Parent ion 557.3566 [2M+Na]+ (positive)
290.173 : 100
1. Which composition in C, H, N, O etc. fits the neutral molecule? C15H25NO3
2. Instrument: Bruker timsTOF Pro 2
3. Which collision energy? 20 eV
4. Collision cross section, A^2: 239.5
